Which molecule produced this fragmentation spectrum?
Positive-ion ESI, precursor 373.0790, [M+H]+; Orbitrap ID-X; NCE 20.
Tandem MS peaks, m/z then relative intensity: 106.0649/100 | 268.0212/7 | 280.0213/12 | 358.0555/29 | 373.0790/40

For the [M+H]+ case the neutral comes to 373.0790 - 1.0073 = 372.0717 Da.
86 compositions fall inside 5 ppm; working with C17H16N4O2S2 (+0.7 ppm; RDBE 12).
Fragment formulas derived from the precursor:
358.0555 C16H14N4O2S2+, loss of a methyl radical (CH3)
280.0213 C11H10N3O2S2+, loss of C6H7N
268.0212 C10H10N3O2S2+, loss of C7H7N
106.0649 C7H8N+, loss of C10H9N3O2S2
The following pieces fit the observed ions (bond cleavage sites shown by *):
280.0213 *Cn1ncc2c3sc([S+](C)[O-])cc3n(C)c2c1=O
268.0212 *n1ncc2c3sc([S+](C)[O-])cc3n(C)c2c1=O
106.0649 *Cc1cccc(N)c1
What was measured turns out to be Cn1c2cc([S+](C)[O-])sc2c2cnn(Cc3cccc(N)c3)c(=O)c21, i.e. C17H16N4O2S2.
Stereo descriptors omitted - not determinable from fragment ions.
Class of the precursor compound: Organoheterocyclic compounds > Thienopyrroles
